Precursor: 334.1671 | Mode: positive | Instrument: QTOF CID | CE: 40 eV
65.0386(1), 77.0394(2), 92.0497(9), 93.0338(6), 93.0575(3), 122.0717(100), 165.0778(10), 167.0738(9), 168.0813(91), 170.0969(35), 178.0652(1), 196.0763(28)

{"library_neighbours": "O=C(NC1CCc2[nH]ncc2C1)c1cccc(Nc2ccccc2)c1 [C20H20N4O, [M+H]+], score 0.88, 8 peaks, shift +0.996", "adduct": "[M+H]+", "neutral_mass": "333.1590", "formula": "C19H19N5O", "groups": "urea, benzene ring", "smiles": "O=C(NC1CCCn2ncnc21)N(c1ccccc1)c1ccccc1", "name": "1,1-diphenyl-3-{5H,6H,7H,8H-[1,2,4]triazolo[1,5-a]pyridin-8-yl}urea"}
